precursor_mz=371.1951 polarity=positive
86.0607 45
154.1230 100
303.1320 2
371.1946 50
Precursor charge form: [M+H]+. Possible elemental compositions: C14H23FN8O3 (+0.3 ppm), C12H25F3N8S (+0.9 ppm), C19H25F3N2O2 (+2.7 ppm), C17H30N4OS2 (+4.6 ppm), C14H32ClN4O3P (-6.0 ppm); 62 CHNOPSFCl formulas within 10 ppm. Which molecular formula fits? C19H25F3N2O2. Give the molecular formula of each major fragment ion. 154.1230 C9H16NO+, 86.0607 C4H8NO+. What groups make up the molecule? amide; tertiary amine; benzene ring; morpholine; trifluoromethyl. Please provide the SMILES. O=C(Nc1cccc(CCC(F)(F)F)c1)C1COCCN1C1CCCC1. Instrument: Bruker timsTOF Pro 2. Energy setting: stepped 20/40/60 eV. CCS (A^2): 178.2.
